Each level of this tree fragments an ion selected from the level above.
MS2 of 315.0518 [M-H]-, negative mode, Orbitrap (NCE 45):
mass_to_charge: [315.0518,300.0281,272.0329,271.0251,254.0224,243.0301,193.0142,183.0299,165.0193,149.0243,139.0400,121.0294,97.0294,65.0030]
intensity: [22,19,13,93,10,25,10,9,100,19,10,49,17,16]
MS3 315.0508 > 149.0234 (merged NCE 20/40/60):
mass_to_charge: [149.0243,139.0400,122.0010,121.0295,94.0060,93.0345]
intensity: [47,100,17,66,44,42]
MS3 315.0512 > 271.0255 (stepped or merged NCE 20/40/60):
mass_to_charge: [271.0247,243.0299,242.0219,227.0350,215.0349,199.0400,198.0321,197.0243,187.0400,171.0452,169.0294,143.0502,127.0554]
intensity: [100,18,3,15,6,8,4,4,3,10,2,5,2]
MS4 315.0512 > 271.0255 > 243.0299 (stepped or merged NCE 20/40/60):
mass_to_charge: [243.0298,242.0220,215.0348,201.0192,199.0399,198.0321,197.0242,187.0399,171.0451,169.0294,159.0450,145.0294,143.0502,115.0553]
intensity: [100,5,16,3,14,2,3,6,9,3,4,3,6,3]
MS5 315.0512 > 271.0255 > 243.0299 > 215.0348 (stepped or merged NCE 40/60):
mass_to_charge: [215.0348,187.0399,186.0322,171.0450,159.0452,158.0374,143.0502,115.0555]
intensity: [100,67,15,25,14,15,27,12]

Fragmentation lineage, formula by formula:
C16H11O7- -(C8H6O4)-> C8H5O3-
C16H11O7- -(C2H4O)-> C14H7O6- -(CO)-> C13H7O5- -(CO)-> C12H7O4-
Anyone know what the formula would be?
C16H12O7
Biosynthetic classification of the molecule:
Shikimates and Phenylpropanoids / Flavonoids / Flavonols
State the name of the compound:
Azaleatin
Which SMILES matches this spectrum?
COc1cc(O)cc2oc(-c3ccc(O)c(O)c3)c(O)c(=O)c12
